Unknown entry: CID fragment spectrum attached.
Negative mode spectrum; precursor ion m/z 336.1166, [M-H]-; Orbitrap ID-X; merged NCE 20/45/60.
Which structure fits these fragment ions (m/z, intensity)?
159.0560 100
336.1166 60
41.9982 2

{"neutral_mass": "337.1249", "precursor_ion": "C19H18N3OS-", "formula": "C19H19N3OS", "rdbe": "12", "groups": "amide; benzene ring", "smiles": "Cc1cccc(C(=O)Nc2nnc(-c3c(C)cc(C)cc3C)s2)c1"}
